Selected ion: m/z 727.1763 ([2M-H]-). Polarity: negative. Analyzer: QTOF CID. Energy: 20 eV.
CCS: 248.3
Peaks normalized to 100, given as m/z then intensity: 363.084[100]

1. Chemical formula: C17H20N2O3S2
